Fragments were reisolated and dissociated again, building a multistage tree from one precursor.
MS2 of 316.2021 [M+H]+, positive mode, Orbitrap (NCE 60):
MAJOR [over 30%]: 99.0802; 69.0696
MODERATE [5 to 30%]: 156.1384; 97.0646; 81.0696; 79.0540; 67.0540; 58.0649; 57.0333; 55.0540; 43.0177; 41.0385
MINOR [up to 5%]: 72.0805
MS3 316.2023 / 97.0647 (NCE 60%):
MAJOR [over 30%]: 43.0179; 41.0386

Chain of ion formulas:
C18H26N3O2+, minus C12H17N3O gives C6H9O+
1. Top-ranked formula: C18H25N3O2
2. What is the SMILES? c1(-c2nnc(C(C)N(C)CC3CCOCC3)o2)cccc(C)c1
3. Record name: methyl({1-[5-(3-methylphenyl)-1,3,4-oxadiazol-2-yl]ethyl})[(oxan-4-yl)methyl]amine
